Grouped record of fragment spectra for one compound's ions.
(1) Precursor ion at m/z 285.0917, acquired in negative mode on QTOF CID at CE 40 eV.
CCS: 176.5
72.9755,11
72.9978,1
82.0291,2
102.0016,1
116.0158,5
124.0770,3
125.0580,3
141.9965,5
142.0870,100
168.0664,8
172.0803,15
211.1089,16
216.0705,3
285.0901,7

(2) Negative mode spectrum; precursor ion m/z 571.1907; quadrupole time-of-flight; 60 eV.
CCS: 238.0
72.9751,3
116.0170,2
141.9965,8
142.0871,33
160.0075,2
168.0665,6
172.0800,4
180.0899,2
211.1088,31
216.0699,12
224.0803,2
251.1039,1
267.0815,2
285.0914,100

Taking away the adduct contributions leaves 286.0990 from 285.0917 as [M-H]-, 286.0990 from 571.1907 as [2M-H]-.
formula	C12H18N2O4S
fragments	from the [2M-H]- precursor, 285.0914 C12H17N2O4S-, 216.0699 C9H14NO3S-, 211.1088 C10H15N2O3-, 142.0871 C7H12NO2-, 141.9965 C5H4NO2S-
name	4-[2-(4-oxo-1,3-thiazolidin-3-yl)acetamido]cyclohexane-1-carboxylic acid
smiles	O=C(CN1CSCC1=O)NC1CCC(C(=O)O)CC1
